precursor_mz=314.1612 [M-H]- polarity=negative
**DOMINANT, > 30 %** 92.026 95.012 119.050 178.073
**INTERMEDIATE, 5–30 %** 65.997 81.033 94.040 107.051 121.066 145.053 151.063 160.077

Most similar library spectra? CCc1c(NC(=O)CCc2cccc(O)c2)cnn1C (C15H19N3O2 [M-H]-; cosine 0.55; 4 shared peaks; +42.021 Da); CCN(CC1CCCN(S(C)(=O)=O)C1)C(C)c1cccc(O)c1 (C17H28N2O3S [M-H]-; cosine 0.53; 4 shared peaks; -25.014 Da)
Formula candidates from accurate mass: C15H25NO6 (+0.9 ppm), C16H21N5O2 (-3.3 ppm), C11H24F3N5S (-6.3 ppm), C13H22FN5O3 (-7.0 ppm); 23 CHNOPSFCl formulas within 10 ppm
Candidate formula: C16H21N5O2
Annotate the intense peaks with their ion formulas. 119.050 C8H7O-, 81.033 C5H5O-
Assigned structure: COc1cccc(C(C)N2CCN(C(=O)c3c[nH]nn3)CC2)c1
MS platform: Bruker timsTOF Pro 2
CE: 60 eV
Collision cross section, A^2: 197.6
